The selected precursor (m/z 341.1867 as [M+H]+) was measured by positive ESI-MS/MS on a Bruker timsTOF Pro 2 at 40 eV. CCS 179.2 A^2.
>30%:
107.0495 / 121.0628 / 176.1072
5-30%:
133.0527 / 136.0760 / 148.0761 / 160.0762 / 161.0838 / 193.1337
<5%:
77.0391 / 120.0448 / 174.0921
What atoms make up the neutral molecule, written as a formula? C20H24N2O3. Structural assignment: c1ccc(O)c(CCC(=O)NC2CCN(c3ccccc3OC)C2)c1.
